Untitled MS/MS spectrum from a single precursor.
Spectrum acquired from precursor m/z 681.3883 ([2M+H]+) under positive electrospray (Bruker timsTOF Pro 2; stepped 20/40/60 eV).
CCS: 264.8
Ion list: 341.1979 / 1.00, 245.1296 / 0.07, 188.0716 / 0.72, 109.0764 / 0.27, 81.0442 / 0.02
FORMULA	C19H24N4O2
SMILES	C(c1cnn(CC)c1)N(CC)C(=O)c1ccc2c(c1)C(C)(C)C(=O)N2
